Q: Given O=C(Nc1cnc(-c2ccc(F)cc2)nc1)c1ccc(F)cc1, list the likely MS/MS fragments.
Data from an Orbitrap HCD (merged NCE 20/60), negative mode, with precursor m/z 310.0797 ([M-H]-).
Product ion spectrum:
over 30%: 310.080 [C17H10F2N3O-]. 5 to 30%: 41.998 [CNO-] 95.030 [C6H4F-] 214.041. up to 5%: 162.035 189.046 272.062 [C17H7FN3-] 280.068.
